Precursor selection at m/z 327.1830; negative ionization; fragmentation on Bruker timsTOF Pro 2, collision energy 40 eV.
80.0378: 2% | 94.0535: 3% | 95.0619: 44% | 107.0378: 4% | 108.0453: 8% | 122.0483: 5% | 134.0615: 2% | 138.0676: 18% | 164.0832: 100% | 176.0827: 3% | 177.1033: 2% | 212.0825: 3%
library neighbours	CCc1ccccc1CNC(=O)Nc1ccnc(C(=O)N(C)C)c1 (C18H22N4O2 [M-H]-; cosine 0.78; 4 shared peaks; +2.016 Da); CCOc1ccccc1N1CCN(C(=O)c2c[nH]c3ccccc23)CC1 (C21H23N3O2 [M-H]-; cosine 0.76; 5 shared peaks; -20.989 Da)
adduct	[M-H]-
candidate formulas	C11H24N10S (-1.0 ppm), C18H24N4O2 (+1.1 ppm), C11H29N4O5P (+8.3 ppm), C18H29FO2S (+9.3 ppm); 31 CHNOPSFCl formulas within 10 ppm
formula	C18H24N4O2
fragments	164.0832 C8H10N3O-; 138.0676 C6H8N3O-; 95.0619 C5H7N2-
smiles	CCOc1ccccc1N1CCN(C(=O)c2c[nH]c(CC)n2)CC1
